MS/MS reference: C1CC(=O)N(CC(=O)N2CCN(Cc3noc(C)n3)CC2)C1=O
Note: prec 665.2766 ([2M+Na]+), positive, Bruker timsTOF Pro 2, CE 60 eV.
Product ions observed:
99.0930 13 C5H11N2+
183.0739 5
183.0766 5 C8H11N2O3+
183.0806 8
209.0940 5
238.1061 13
238.1195 100
CCS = 250.2
